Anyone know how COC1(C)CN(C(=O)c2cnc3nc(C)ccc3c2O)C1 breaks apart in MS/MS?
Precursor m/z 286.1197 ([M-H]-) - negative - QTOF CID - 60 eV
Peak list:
115.0296[0.58] [C7H3N2-] | 117.0458[0.02] [C7H5N2-] | 130.0533[1.00] [C8H6N2-] | 158.0483[0.40] [C9H6N2O-] | 159.0559[0.42] [C9H7N2O-] | 169.0273[0.02]
184.0508[0.23] [C10H6N3O-]
Collision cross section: 182.1
